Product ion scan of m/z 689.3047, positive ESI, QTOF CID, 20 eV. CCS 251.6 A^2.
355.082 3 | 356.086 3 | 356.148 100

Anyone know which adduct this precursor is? [2M+Na]+. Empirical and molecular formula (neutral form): C18H23NO5.
